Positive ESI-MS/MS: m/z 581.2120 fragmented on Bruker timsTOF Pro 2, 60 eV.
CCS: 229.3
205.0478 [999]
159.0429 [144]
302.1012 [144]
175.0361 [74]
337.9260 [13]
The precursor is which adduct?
[2M+Na]+
State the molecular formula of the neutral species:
C14H17NO5
Q: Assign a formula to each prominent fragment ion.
175.0361 C8H8NaO3+
Give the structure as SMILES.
C(=O)(COc1ccccc1OC)NC1(C(=O)O)CCC1
Best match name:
1-[2-(2-methoxyphenoxy)acetamido]cyclobutane-1-carboxylic acid
